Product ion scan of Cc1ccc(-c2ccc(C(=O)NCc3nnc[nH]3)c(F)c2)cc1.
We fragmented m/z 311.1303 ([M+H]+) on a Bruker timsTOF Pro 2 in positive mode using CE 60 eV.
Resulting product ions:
mz | Abundance | assignment
---: | ---: | ---:
164.0623 | 0.02 | 
165.0703 | 0.32 | C13H9+
169.0454 | 0.03 | C12H6F+
170.0531 | 1.00 | C12H7F+
183.0606 | 0.17 | C13H8F+
184.0681 | 0.10 | C13H9F+
185.0763 | 0.04 | C13H10F+
213.0718 | 0.08 | C14H10FO+
CCS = 180.7
